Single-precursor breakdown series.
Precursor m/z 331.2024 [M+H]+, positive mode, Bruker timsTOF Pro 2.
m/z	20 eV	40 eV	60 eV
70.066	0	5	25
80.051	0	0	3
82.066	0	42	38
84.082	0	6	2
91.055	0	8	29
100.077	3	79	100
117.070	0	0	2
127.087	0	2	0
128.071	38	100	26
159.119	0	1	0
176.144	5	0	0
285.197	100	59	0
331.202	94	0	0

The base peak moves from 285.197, C18H25N2O+, at the lowest energy to 100.077, C5H10NO+, at the highest.
1. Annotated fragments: 285.197 C18H25N2O+, 128.071 C6H10NO2+, 100.077 C5H10NO+, 91.055 C7H7+, 82.066 C5H8N+, 70.066 C4H8N+
2. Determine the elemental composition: C19H26N2O3
3. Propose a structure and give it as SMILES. O=C(CN1CCCC1C(=O)O)NCC1(c2ccccc2)CCCC1
